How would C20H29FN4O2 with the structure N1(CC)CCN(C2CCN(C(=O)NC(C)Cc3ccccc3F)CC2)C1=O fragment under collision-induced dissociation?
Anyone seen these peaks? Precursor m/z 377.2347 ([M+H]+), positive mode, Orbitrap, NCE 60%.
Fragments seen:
55.054 (129, C4H7+), 56.049 (166, C3H6N+), 67.054 (117, C5H7+), 84.081 (471, C5H10N+), 115.086 (918, C5H11N2O+), 133.076 (82, C8H9N2+), 153.102 (999, C8H13N2O+), 155.073 (155), 161.071 (249, C9H9N2O+), 184.112 (80), 196.108 (192, C9H14N3O2+), 224.141 (65)
